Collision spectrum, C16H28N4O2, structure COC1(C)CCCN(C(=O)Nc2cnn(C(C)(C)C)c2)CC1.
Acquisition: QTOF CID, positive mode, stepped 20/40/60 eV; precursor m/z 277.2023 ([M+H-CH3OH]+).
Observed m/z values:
#MZ	Relative intensity	Annotation
277.2027	100	C15H25N4O+
112.1125	69	C7H14N+
110.0352	23	C4H4N3O+
83.0857	18	C6H11+
95.0858	16	C7H11+
221.1403	14	C11H17N4O+
138.0918	9	C8H12NO+
166.0973	9	C8H12N3O+
195.1239	6	C9H15N4O+
70.0651	6	C4H8N+
96.0805	4	C6H10N+
82.0403	4	C3H4N3+
207.1237	4	C10H15N4O+
67.0542	4	C5H7+
110.0966	3	C7H12N+
178.0982	2	C9H12N3O+
CCS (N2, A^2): 172.8
